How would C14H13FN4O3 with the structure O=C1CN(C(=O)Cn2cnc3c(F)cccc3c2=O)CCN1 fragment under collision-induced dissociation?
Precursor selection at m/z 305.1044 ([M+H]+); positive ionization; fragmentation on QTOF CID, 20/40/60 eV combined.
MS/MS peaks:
mz;Abundance
305.1061;23
205.0414;100
177.0467;95
150.0356;4
148.0240;41
147.0360;68
127.0296;4
120.0249;12
100.0185;3
85.0763;8
CCS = 170.4
